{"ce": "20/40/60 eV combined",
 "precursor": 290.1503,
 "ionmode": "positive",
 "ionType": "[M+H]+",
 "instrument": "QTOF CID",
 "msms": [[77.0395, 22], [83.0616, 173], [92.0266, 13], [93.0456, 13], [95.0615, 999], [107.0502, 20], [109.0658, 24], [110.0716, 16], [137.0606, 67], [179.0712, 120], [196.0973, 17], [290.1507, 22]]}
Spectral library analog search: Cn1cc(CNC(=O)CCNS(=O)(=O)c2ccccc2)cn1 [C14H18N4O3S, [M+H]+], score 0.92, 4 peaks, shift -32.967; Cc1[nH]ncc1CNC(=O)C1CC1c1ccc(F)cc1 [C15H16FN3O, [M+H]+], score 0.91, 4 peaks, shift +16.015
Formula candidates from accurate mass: C15H19N3O3 (+1.3 ppm), C10H22F3N3OS (-1.9 ppm), C12H23ClF3NO (+3.4 ppm), C15H19F4N (-8.1 ppm), C13H18F3N3O (+9.8 ppm); 19 CHNOPSFCl formulas within 10 ppm
Formula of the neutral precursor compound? C15H19N3O3
Hallmark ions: 77.0395 = phenyl
Does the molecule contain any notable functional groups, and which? amide, methoxy, benzene ring, pyrazole
Assigned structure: COc1ccc(OCCC(=O)NCc2c[nH]nc2C)cc1
Compound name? 3-(4-methoxyphenoxy)-N-[(3-methyl-1H-pyrazol-4-yl)methyl]propanamide
